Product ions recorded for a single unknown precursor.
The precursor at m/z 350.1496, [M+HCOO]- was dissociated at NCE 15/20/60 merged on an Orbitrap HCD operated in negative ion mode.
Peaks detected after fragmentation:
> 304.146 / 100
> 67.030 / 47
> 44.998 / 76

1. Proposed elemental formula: C19H19N3O
2. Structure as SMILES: c1ccc(-c2ccc(C(=O)NCCCn3ccnc3)cc2)cc1
3. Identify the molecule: N-[3-(1H-imidazol-1-yl)propyl][1,1'-biphenyl]-4-carboxamide
